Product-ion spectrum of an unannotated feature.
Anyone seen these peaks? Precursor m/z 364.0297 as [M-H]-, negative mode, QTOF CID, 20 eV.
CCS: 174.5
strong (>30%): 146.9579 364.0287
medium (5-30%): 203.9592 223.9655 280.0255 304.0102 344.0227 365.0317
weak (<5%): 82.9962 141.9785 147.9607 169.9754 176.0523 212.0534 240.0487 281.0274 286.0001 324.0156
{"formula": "C14H14F3NO3S2", "smiles": "Cc1ccc(CNS(=O)(=O)c2ccsc2)c(OCC(F)(F)F)c1"}
